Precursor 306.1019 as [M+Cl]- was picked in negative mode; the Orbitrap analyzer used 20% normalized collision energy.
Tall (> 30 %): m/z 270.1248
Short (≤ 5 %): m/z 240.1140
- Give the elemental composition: C15H17N3O2
- For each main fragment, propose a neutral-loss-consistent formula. 270.1248 C15H16N3O2-
- Annotated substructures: amide; benzene ring; imidazole
- Molecular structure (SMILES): CC1(CNC(=O)c2cnc(-c3ccccc3)[nH]2)COC1
- Best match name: N-[(3-methyloxetan-3-yl)methyl]-2-phenyl-1H-imidazole-4-carboxamide
